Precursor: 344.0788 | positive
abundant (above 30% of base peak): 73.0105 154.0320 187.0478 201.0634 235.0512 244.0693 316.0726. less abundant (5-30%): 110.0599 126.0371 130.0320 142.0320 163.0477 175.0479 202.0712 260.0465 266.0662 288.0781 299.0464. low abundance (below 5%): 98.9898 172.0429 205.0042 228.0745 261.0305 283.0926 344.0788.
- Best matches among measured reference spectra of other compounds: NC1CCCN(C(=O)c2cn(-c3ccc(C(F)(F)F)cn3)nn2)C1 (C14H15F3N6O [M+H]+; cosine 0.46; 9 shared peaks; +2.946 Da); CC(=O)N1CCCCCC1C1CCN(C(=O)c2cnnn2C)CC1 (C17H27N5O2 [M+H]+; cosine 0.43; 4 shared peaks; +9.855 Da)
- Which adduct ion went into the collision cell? [M+H]+
- Which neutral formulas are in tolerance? C13H12F3N5OS (+0.2 ppm), C11H15ClN7O2P (+0.5 ppm), C15H16ClF2N3S (-1.8 ppm), C10H19ClFN5OS2 (+3.4 ppm), C16H6FN9 (-4.4 ppm); 46 CHNOPSFCl formulas within 5 ppm
- What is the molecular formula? C13H12F3N5OS
- Report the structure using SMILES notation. Cc1nnsc1C(=O)NC1CN(c2cc(C(F)(F)F)ccn2)C1
- Instrument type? Orbitrap ID-X
- CE: NCE 20%
